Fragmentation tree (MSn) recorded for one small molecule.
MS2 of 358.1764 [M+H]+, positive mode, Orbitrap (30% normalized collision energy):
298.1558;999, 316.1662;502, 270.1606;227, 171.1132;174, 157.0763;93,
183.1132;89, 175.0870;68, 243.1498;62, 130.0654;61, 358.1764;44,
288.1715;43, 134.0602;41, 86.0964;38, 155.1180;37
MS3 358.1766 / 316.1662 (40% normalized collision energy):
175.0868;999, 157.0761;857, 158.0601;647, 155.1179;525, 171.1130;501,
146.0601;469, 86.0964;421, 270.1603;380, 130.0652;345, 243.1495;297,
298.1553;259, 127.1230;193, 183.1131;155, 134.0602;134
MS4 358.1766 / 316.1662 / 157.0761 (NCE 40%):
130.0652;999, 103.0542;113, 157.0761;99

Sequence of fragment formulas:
C19H24N3O4+, minus C2H2O gives C17H22N3O3+, minus C7H13NO3 gives C10H9N2+
1. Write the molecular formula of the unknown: C19H23N3O4
2. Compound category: Organoheterocyclic compounds > Indoles and derivatives > Pyrroloindoles
3. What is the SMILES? C1(=O)NC(CC(C)C)C(=O)N2C1CC1(O)c3ccccc3N(C(C)=O)C21
4. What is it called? Protubonine A
